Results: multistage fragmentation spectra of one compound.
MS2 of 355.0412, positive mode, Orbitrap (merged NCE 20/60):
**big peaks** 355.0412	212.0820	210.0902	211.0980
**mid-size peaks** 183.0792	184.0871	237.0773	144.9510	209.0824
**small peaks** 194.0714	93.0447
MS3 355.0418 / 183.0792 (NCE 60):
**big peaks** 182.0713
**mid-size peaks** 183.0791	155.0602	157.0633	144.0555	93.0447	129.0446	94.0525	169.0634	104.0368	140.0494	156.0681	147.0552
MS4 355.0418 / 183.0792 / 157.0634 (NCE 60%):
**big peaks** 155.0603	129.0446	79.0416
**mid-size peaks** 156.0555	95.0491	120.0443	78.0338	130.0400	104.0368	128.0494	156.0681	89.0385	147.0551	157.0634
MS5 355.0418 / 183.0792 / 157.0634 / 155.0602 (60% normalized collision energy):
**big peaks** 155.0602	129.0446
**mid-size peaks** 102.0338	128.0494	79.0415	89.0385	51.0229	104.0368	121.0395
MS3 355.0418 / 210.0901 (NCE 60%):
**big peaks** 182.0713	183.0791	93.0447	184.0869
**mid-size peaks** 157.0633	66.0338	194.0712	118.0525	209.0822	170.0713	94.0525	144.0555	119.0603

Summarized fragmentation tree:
C17H12ClN4OS+, minus C5H2ClOS gives C12H10N4+
{"adduct": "[M+H]+", "formula": "C17H11ClN4OS", "smiles": "O=C(Nc1ccc(-c2nc3ccncc3[nH]2)cc1)c1csc(Cl)c1"}
